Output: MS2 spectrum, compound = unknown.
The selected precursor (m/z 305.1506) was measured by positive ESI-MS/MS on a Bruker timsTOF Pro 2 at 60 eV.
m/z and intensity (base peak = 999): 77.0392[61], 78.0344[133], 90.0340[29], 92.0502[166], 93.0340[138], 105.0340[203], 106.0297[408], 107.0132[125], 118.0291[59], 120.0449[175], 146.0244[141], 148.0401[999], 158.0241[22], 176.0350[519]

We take [M+H]+, so the intact neutral weighs 305.1506 - 1.0073 = 304.1433 Da.
Of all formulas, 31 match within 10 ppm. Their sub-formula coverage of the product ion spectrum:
C9H20N8O2S +1.1 ppm, 32%
C16H20N2O4 +3.3 ppm, 87%
C14H22F2N2OS +4.1 ppm, 45%
C11H21ClN6O2 +6.2 ppm, 45%
C10H21N6O3P +6.7 ppm, 45%
Formula C16H20N2O4 matches the most product ion signal (+3.3 ppm, 8 rings plus double bonds).
Peak-by-peak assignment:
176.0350 C9H6NO3+, loss of C7H15NO
148.0401 C8H6NO2+, loss of C8H15NO2
120.0449 C7H6NO+, loss of C9H15NO3
106.0297 C6H4NO+, loss of C10H17NO3
105.0340 C7H5O+, loss of C9H16N2O3; benzoyl
Explained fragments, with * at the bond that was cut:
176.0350 *C(=O)c1cccc2c1OCC(=O)N2
148.0401 *c1cccc2c1OCC(=O)N2
The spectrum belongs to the C16H20N2O4 compound CC1CC(CO)CCN1C(=O)c1cccc2c1OCC(=O)N2.
Stereo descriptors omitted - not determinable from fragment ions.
